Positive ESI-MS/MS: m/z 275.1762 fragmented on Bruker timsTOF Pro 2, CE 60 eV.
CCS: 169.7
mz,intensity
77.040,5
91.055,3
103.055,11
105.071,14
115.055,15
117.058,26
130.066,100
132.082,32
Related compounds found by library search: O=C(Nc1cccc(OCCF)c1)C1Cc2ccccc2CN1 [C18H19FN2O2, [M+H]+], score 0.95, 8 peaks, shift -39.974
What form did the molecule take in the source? [M+H]+
Formula: C16H22N2O2
What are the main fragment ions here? 132.082 C9H10N+; 130.066 C9H8N+; 117.058 C8H7N+
Propose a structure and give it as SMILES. C1NC(C(=O)NCC2CCOCC2)Cc2ccccc21
Compound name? N-[(oxan-4-yl)methyl]-1,2,3,4-tetrahydroisoquinoline-3-carboxamide
